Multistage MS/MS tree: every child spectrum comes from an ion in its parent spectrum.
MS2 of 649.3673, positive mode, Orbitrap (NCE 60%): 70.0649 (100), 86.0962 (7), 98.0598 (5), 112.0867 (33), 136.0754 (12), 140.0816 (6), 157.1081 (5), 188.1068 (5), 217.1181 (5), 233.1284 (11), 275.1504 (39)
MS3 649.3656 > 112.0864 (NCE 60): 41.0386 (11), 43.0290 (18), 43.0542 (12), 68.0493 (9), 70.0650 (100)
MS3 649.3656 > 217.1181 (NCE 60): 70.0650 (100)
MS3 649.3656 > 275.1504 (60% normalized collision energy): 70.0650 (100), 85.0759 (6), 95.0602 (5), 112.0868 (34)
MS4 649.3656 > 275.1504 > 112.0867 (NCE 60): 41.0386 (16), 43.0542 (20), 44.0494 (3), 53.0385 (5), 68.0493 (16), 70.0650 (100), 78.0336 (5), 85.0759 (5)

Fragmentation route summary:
C30H49N8O8+ -(C25H39N5O8)-> C5H10N3+
C30H49N8O8+ -(C21H32N6O4)-> C9H17N2O4+
C30H49N8O8+ -(C16H30N4O6)-> C14H19N4O2+ -(C9H9NO2)-> C5H10N3+
Question: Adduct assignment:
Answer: [M+H]+
Question: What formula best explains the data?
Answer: C30H48N8O8
Question: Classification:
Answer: Organic Polymers / Polypeptides
Question: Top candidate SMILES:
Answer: CC(C)CC(NC(=O)C(Cc1ccc(O)cc1)NC(=O)C(N)CCCN=C(N)N)C(=O)N1CCCC1C(=O)NC(C(=O)O)C(C)O
Question: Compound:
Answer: proctolin
